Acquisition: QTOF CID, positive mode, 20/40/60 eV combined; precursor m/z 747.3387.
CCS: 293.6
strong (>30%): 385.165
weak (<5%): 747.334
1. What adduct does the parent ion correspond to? [2M+Na]+
2. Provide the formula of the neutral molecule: C21H22N4O2
